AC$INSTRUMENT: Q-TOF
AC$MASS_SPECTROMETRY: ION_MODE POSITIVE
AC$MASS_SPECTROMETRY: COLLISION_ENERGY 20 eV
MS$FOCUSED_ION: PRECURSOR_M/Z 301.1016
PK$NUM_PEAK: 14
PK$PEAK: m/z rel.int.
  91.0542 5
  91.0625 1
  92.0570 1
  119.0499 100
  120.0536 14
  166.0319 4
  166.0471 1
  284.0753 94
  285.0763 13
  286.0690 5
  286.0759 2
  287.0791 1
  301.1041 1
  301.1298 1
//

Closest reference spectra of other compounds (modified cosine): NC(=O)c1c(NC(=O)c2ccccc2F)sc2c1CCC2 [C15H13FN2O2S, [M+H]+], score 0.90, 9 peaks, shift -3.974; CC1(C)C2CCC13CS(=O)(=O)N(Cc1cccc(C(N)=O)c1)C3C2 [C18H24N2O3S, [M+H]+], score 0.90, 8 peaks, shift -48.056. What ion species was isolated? [M+H]+. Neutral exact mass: 300.0932. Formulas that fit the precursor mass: C21H13FO (-2.4 ppm), C16H16N2O2S (+3.6 ppm), C9H16F3N4O2P (-6.6 ppm), C21H16S (-9.8 ppm); 48 CHNOPSFCl formulas within 10 ppm. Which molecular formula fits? C16H16N2O2S. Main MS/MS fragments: 284.0753 C16H14NO2S+, 119.0499 C8H7O+, 91.0542 C7H7+. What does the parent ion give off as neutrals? H3N (ammonia) to 284.0753. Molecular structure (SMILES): c1(C(N)=O)c(NC(=O)c2ccccc2C)sc2c1CCC2.
